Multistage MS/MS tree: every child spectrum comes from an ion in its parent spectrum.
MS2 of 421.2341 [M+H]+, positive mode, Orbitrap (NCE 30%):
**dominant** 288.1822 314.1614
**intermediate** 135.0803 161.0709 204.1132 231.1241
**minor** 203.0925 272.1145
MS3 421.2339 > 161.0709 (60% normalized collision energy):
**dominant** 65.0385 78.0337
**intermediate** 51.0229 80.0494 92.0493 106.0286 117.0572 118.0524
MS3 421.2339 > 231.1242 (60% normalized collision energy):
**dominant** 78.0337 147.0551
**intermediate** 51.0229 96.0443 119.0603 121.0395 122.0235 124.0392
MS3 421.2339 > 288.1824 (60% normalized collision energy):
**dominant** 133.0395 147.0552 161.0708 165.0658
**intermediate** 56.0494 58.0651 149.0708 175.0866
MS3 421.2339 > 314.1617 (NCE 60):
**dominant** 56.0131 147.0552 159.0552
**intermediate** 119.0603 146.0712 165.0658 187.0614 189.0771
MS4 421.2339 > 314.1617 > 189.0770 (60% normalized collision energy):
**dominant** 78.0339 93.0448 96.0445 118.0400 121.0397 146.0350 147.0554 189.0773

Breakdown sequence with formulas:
C23H29N6O2+ -(C14H20N4O)-> C9H9N2O+
C23H29N6O2+ -(C11H14N2O)-> C12H15N4O+
C23H29N6O2+ -(C8H7NO)-> C15H22N5O+
C23H29N6O2+ -(C7H9N)-> C16H20N5O2+ -(C7H11NO)-> C9H9N4O+
{"formula": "C23H28N6O2", "name": "N-BENZYL-4-{3-[3-(PROPAN-2-YL)-1,2,4-OXADIAZOL-5-YL]PYRIDIN-2-YL}-1,4-DIAZEPANE-1-CARBOXAMIDE", "smiles": "CC(C)c1noc(-c2cccnc2N2CCCN(C(=O)NCc3ccccc3)CC2)n1"}
